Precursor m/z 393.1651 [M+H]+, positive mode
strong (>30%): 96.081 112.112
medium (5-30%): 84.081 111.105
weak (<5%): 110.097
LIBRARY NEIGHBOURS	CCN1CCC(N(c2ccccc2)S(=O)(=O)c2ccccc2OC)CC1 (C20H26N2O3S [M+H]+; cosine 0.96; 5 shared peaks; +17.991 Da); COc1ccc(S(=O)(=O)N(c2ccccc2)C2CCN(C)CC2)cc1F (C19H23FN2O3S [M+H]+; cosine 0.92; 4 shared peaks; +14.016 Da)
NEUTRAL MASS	392.1570
FORMULA	C20H25FN2O3S
DIAGNOSTIC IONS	84.081 = tetrahydropyridinium (piperidine type)
GROUPS	methoxy, tertiary amine, aniline nitrogen, sulfonamide, benzene ring, piperidine, aryl fluoride
SMILES	CCN1CCC(N(c2ccccc2)S(=O)(=O)c2ccc(OC)c(F)c2)CC1
INSTRUMENT	Bruker timsTOF Pro 2
COLLISION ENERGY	40 eV
CCS	185.4
